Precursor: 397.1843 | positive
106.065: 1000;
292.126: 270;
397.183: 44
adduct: [M+H]+
candidate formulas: C19H31F3OS2 (+0.5 ppm), C22H22F2N4O (+2.2 ppm), C15H30FN4O3PS (+2.5 ppm), C19H29ClN4OS (+5.0 ppm), C17H31ClFN2O3P (+6.4 ppm); 104 CHNOPSFCl formulas within 10 ppm
formula: C22H22F2N4O
precursor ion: C22H23F2N4O+
smiles: C(Cc1ccncc1)n1ccc(NC(=O)C2(c3ccc(F)cc3F)CCCC2)n1
instrument: Bruker timsTOF Pro 2
collision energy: 20 eV
ccs: 187.7
